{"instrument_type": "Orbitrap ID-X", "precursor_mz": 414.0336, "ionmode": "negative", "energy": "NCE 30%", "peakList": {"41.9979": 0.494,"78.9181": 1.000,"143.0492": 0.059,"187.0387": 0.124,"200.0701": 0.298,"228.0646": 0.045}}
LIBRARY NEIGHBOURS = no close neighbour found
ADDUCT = [M-H]-
FORMULA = C20H18BrNO4
FRAGMENTS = 228.0646 C13H10NO3-; 200.0701 C12H10NO2-; 143.0492 C10H7O-; 78.9181 Br-; 41.9979 CNO-
SMILES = COc1ccc(Br)c(C(=O)NCC(O)c2ccc(-c3ccco3)cc2)c1
NAME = 2-bromo-N-{2-[4-(furan-2-yl)phenyl]-2-hydroxyethyl}-5-methoxybenzamide
